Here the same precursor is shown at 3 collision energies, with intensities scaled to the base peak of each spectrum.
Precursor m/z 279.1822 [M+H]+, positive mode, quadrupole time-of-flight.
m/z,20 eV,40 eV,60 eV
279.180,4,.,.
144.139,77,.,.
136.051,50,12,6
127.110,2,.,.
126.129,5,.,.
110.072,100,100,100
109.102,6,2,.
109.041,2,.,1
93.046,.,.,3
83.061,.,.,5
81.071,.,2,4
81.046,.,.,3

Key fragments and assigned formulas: 144.139 C8H18NO+, 136.051 C6H6N3O+, 110.072 C5H8N3+. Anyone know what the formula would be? C14H22N4O2. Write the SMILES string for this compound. Cc1nnccc1NC(=O)NCCC1CCCCC1O. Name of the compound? rac-1-{2-[(1R,2R)-2-hydroxycyclohexyl]ethyl}-3-(3-methylpyridazin-4-yl)urea.
